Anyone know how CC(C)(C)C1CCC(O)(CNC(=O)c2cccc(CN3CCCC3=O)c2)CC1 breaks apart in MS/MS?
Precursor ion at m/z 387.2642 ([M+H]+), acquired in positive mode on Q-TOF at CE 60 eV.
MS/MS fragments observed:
mz_array = np.array([119.050,202.087,91.055,174.092,98.061,95.086,146.097,118.066,131.074,81.070,132.081,129.070])
intensity_array = np.array([100,31,26,9,8,7,4,3,3,3,2,2])
CCS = 199.0
